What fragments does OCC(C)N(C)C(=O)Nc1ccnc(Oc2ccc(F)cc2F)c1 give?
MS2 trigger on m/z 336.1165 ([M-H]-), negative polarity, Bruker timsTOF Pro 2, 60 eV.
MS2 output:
up to 5%: 129.0151; 134.0402; 181.0408 [C11H5N2O-]; 184.0202 [C11H3FNO-]; 201.0465 [C11H6FN2O-]
5 to 30%: 136.0201; 150.0357
over 30%: 175.0309
